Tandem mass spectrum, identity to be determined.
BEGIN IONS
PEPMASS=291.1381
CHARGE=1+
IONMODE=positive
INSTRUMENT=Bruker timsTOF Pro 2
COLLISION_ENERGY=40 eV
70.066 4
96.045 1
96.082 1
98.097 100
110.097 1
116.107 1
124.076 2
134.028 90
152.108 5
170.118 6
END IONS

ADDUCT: [M+H]+
NEUTRAL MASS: 290.1300
PRECURSOR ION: C12H23N2O4S+
FRAGMENTS: 170.118 C9H16NO2+, 152.108 C9H14NO+, 134.028 C4H8NO2S+, 98.097 C6H12N+, 70.066 C4H8N+
FORMULA: C12H22N2O4S
RDBE: 3
GROUPS: amide, alcohol, sulfonamide, piperidine
SMILES: CC1(O)CCCN(C(=O)CCN2CCCS2(=O)=O)C1
